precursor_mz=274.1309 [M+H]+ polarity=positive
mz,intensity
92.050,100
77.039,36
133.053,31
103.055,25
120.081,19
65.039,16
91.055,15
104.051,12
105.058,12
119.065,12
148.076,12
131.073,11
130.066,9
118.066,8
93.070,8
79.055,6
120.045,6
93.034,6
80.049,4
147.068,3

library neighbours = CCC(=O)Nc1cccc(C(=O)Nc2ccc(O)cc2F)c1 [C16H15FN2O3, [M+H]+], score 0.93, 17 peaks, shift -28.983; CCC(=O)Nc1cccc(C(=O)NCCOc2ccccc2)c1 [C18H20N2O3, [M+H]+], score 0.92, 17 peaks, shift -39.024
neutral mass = 273.1226
formula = C13H15N5O2
fragments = 148.076 C9H10NO+; 131.073 C9H9N+; 130.066 C9H8N+; 120.081 C8H10N+; 105.058 C7H7N+; 104.051 C7H6N+; 92.050 C6H6N+; 77.039 C6H5+
diagnostic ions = 77.039 = phenyl
rdbe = 9
smiles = CCC(=O)Nc1cccc(C(=O)Nc2ncnn2C)c1
instrument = Bruker timsTOF Pro 2
collision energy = 60 eV
